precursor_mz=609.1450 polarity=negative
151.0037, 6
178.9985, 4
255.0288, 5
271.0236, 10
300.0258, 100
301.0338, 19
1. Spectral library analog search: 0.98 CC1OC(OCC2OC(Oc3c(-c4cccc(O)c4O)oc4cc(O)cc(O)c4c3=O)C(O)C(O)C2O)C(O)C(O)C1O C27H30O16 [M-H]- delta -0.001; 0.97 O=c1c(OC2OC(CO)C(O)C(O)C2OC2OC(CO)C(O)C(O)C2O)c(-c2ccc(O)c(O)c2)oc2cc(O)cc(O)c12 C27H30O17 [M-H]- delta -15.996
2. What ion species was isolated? [M-H]-
3. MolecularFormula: C27H30O16
4. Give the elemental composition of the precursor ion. C27H29O16-
5. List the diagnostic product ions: 151.0037 = flavonoid A-ring RDA ion (1,3A-)
6. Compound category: Flavonoids / Flavonoid glycosides
7. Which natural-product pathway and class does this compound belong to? Shikimates and Phenylpropanoids; Flavonoids; Flavonols
8. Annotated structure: CC1OC(OCC2OC(Oc3c(-c4ccc(O)c(O)c4)oc4cc(O)cc(O)c4c3=O)C(O)C(O)C2O)C(O)C(O)C1O
9. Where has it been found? Hypericum perforatum, Styphnolobium japonicum, Vitis vinifera and others
10. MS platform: Orbitrap ID-X
11. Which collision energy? NCE 45%
